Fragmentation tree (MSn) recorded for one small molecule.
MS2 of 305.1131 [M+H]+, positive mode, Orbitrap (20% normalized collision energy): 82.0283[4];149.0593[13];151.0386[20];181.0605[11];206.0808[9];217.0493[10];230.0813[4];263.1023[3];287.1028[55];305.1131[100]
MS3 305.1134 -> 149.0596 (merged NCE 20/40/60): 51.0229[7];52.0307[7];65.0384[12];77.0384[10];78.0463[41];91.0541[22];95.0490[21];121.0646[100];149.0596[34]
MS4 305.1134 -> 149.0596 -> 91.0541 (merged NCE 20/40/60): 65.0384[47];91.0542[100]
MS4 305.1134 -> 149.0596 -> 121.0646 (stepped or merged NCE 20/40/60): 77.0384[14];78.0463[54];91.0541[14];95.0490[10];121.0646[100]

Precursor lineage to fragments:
C15H17N2O5+ -(C6H8N2O3)-> C9H9O2+ -(C2H2O2)-> C7H7+
C15H17N2O5+ -(C6H8N2O3)-> C9H9O2+ -(CO)-> C8H9O+
FORMULA: C15H16N2O5
SMILES: COc1ccc(C(C)=O)c(Oc2cc(=O)n(C)c(=O)n2C)c1
